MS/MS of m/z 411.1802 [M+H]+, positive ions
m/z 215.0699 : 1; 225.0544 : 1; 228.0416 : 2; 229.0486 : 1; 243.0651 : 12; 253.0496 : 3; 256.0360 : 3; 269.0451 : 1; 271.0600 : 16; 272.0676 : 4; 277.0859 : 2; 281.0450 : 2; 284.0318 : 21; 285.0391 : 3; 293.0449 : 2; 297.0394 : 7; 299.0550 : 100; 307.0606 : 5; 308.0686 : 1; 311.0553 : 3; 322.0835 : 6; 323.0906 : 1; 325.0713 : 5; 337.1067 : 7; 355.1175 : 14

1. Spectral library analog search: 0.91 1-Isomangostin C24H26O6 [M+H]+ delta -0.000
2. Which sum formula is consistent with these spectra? C24H26O6
3. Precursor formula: C24H27O6+
4. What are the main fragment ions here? 355.1175 C20H19O6+, 299.0550 C16H11O6+, 284.0318 C15H8O6+, 271.0600 C15H11O5+, 243.0651 C14H11O4+
5. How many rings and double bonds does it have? 12
6. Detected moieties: phenol, methoxy, benzene ring, prenyl
7. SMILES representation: c12cc(O)c(OC)c(CC=C(C)C)c1c(=O)c1c(O)c3c(cc1o2)OC(C)(C)CC3
8. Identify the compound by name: 3-isomangostin
9. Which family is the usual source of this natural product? Clusiaceae
10. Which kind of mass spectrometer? Orbitrap ID-X
11. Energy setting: NCE 60%
